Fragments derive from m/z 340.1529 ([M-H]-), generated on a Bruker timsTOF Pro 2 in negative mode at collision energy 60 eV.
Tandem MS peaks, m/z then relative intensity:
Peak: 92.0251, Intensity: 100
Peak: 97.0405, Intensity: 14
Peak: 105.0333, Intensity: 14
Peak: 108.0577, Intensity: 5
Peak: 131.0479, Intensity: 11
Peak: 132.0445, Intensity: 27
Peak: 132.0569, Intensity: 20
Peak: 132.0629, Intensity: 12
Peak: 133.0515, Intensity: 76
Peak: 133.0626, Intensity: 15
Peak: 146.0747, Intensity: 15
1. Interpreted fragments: 133.0515 C6H5N4-, 132.0569 C7H6N3-, 92.0251 C4H2N3-
2. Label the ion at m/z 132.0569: C7H6N3-
3. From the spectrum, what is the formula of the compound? C16H19N7O2
4. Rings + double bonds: 11
5. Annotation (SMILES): n1(C)c(=O)cc(N2CCC(Nc3nccn4nccc34)C2)n(C)c1=O
